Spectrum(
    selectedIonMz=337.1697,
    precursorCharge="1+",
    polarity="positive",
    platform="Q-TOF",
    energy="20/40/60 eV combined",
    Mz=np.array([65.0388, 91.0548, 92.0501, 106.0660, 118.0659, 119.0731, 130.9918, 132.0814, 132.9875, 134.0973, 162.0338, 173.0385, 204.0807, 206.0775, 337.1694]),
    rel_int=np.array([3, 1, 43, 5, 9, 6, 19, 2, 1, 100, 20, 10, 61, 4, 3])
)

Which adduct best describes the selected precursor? [M+H]+
Neutral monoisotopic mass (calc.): 336.1620
Give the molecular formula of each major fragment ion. 134.0973 C9H12N+, 130.9918 C3H3N2O2S+, 119.0731 C8H9N+, 118.0659 C8H8N+, 92.0501 C6H6N+
Give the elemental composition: C16H24N4O2S
Tentative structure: CC(C)C(c1cccnc1)N(C)S(=O)(=O)c1cn(C(C)C)cn1
